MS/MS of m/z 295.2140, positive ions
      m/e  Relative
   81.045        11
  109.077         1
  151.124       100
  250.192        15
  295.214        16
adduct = [M+H]+
candidate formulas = C12H27FN4O3 (0.0 ppm), C8H26N10S (+1.6 ppm), C15H26N4O2 (+3.9 ppm), C14H30O6 (+8.4 ppm); 11 CHNOPSFCl formulas within 10 ppm
formula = C15H26N4O2
precursor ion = C15H27N4O2+
smiles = CCC(CC)n1ccc(CN2CCOC(C)C2C(N)=O)n1
name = (2R,3S)-2-methyl-4-{[1-(pentan-3-yl)-1H-pyrazol-3-yl]methyl}morpholine-3-carboxamide
instrument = Bruker timsTOF Pro 2
collision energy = 20 eV
ccs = 169.3
